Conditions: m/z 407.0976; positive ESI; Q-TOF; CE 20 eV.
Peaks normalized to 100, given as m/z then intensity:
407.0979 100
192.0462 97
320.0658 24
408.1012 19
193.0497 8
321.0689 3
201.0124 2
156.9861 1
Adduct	[M+H]+
Precursor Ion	C20H18ClF2N2O3+
Formula	C20H17ClF2N2O3
Rdbe	12
Smiles	O=C1CCc2cc(C(=O)N3CCOC(c4ccc(F)c(Cl)c4)C3)c(F)cc2N1
